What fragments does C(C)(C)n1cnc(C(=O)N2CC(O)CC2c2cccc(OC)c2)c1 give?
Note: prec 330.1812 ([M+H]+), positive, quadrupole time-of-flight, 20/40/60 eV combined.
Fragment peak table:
m/e            rel. int. [%]
=============================
95.025         73
137.072        100
144.058        7
154.098        11
155.085        6
159.082        14
196.109        37
294.160        3
295.149        2
312.171        28
330.182        15
